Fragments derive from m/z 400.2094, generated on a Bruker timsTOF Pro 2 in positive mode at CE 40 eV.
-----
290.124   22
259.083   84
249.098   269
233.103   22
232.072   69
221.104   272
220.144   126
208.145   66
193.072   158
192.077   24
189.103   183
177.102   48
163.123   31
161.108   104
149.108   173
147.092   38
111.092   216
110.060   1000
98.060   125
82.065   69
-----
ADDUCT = [M+H]+
FORMULA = C19H25N7O3
SMILES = Cc1nn(C)c(C)c1C1C(CNc2c(C#N)c(=O)n(C)c(=O)n2C)CC(=O)N1C
